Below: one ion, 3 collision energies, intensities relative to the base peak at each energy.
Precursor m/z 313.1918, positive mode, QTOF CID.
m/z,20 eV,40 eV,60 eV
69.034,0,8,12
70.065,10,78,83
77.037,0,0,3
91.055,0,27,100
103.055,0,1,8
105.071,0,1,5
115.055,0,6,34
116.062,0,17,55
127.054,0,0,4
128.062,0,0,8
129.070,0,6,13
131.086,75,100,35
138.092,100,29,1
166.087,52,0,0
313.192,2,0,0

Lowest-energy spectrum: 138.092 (C8H12NO+) on top. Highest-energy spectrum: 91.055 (C7H7+) on top.
What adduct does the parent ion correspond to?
[M+H]+
Identify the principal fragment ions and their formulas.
166.087 C9H12NO2+, 138.092 C8H12NO+, 131.086 C10H11+, 129.070 C10H9+, 116.062 C9H8+, 115.055 C9H7+, 91.055 C7H7+, 70.065 C4H8N+
Neutral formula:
C19H24N2O2
Report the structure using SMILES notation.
O=C(NCc1ccc(C2CC2)cc1)C1CCCN1C(=O)C1CC1
